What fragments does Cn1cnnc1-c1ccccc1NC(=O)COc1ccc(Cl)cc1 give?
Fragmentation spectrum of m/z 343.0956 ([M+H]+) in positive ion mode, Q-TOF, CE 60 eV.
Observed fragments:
Dominant [above 30% of base peak]	111.000 [C6H4Cl+] / 173.083 / 117.058 [C8H7N+] / 187.099 [C10H11N4+]
Intermediate [5-30%]	158.072 [C9H8N3+] / 132.069 / 77.040 [C6H5+] / 118.066 [C8H8N+]
CCS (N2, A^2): 177.6
